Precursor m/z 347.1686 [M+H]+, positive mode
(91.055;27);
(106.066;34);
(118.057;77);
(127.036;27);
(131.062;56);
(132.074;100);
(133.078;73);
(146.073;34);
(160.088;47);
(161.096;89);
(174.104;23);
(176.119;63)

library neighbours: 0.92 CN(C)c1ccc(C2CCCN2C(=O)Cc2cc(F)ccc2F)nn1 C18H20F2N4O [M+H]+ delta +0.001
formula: C18H20F2N4O
precursor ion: C18H21F2N4O+
fragments: 127.036 C7H5F2+, 91.055 C7H7+
smiles: CN(C)c1ccc(C2CCCN2C(=O)Cc2cccc(F)c2F)nn1
name: 2-(2,3-difluorophenyl)-1-{2-[6-(dimethylamino)pyridazin-3-yl]pyrrolidin-1-yl}ethan-1-one
instrument: Bruker timsTOF Pro 2
collision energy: 60 eV
ccs: 177.9
